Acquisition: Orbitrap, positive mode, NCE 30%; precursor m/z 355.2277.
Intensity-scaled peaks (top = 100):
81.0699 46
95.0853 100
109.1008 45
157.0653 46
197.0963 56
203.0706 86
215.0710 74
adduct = [M+H-2H2O]+
formula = C23H34O5
smiles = CCCCCC(O)CCC1C(O)CC2Cc3c(cccc3OCC(=O)O)CC21
name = Treprostinil
